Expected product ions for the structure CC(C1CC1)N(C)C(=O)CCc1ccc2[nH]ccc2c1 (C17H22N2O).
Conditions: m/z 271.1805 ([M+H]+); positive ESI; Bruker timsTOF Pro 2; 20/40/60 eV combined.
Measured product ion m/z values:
strong (>30%): 130.066 [C9H8N+]
medium (5-30%): 203.119 [C12H15N2O+] 172.076 [C11H10NO+] 271.182 [C17H23N2O+] 100.113 [C6H14N+] 103.056
weak (<5%): 77.040 [C6H5+] 198.128 144.082 [C10H10N+] 142.124 [C8H16NO+]
